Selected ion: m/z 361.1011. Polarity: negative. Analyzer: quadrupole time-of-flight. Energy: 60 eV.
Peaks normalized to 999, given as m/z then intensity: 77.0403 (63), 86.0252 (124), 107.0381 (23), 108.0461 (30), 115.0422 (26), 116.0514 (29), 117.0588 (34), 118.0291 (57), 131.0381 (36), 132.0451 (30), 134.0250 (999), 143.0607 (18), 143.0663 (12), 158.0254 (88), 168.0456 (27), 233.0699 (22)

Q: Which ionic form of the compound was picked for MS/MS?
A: [M-H]-
Q: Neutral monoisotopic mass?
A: 362.1078
Q: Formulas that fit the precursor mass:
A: C11H22ClF2N4O3P (-0.6 ppm), C18H16F2N2O4 (+1.6 ppm), C10H23N2O10P (-1.8 ppm), C12H18N4O9 (+2.8 ppm), C9H15F5N8S (+6.4 ppm); 119 CHNOPSFCl formulas within 10 ppm
Q: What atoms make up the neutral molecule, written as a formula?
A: C18H16F2N2O4
Q: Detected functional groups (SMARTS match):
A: amide, carbamate, benzene ring
Q: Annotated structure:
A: O=C(Nc1ccccc1OCC(F)F)c1cccc(N2CCOC2=O)c1
Q: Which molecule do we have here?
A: N-[2-(2,2-difluoroethoxy)phenyl]-3-(2-oxo-1,3-oxazolidin-3-yl)benzamide
